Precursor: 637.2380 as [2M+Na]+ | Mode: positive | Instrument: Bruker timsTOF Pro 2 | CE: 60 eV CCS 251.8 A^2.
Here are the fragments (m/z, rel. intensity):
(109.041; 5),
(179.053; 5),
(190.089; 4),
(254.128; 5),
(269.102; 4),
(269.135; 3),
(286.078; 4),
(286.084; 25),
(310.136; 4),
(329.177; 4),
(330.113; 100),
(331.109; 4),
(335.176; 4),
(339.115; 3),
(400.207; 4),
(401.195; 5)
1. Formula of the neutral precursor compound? C16H21NO3S
2. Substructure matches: carboxylic acid; amide; thioether; benzene ring; pyrrolidine
3. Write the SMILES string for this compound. CCSCc1ccc(C(=O)N2CCC(C)(C(=O)O)C2)cc1
